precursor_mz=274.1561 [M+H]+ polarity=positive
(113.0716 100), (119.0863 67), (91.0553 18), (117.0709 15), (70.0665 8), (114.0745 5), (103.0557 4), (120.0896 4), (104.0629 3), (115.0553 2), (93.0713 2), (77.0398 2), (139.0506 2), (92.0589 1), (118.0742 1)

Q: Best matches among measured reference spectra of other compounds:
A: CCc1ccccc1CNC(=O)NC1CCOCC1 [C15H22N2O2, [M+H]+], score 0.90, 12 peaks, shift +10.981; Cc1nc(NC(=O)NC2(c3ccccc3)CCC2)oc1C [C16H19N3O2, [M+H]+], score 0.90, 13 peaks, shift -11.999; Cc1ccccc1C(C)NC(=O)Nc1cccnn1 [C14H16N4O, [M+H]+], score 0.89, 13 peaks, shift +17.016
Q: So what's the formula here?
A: C15H19N3O2
Q: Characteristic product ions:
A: 91.0553 = benzyl/tropylium
Q: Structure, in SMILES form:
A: Cc1ccccc1C(C)NC(=O)Nc1nc(C)c(C)o1
Q: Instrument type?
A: Bruker timsTOF Pro 2
Q: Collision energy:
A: 40 eV
Q: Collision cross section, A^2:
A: 165.2
